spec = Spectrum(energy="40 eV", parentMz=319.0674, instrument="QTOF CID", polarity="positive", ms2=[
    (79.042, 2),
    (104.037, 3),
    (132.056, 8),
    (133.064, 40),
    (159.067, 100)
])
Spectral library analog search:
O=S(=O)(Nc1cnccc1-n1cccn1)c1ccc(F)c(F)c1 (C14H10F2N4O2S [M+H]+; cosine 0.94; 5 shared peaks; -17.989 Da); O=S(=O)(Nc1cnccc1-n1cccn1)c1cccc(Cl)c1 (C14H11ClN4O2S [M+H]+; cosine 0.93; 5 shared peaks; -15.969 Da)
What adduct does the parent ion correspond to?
[M+H]+
What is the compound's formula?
C14H11FN4O2S
Double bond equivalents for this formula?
11
SMILES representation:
O=S(=O)(Nc1cnccc1-n1cccn1)c1ccc(F)cc1
Any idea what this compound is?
4-fluoro-N-[4-(1H-pyrazol-1-yl)pyridin-3-yl]benzene-1-sulfonamide
